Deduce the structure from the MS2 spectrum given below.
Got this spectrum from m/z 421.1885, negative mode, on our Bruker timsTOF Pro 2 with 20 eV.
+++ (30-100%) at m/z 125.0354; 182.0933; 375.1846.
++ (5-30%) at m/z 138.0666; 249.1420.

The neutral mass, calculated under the [M+HCOO]- assumption, is 421.1885 - 44.9982 = 376.1903 Da.
Of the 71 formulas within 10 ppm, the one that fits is C19H25FN4O3 (-2.1 ppm, RDBE 9).
Fragment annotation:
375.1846 C19H24FN4O3-, loss of formic acid from the adduct (CH2O2)
249.1420 C14H18FN2O-, loss of C6H8N2O4
182.0933 C8H12N3O2-, loss of C12H14FNO3
138.0666 C6H8N3O-, loss of C14H18FNO4
125.0354 C5H5N2O2-, loss of C15H21FN2O3
Substructures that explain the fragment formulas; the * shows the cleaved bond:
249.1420 *C(C)CN(*)C(=O)NC(C)Cc1ccc(F)cc1C
182.0933 *N1CC(C)OC(c2nc(C)no2)C1
125.0354 *CC(O*)c1nc(C)no1
Match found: C19H25FN4O3 / c1cc(F)cc(C)c1CC(C)NC(=O)N1CC(C)OC(c2nc(C)no2)C1
